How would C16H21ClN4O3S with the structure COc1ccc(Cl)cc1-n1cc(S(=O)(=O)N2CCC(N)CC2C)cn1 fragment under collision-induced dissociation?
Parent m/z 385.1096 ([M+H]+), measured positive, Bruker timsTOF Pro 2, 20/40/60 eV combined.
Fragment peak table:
- 115.055 12
- 141.011 7 = C5H5N2OS+
- 154.006 30 = C5H4N3OS+
- 155.014 28
- 168.022 30
- 179.027 8
- 207.033 35 = C8H7N4OS+
- 270.995 57 = C10H8ClN2O3S+
- 300.021 17 = C11H11ClN3O3S+
- 314.036 8 = C12H13ClN3O3S+
- 368.084 100 = C16H19ClN3O3S+
- 385.111 28 = C16H22ClN4O3S+
CCS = 195.5
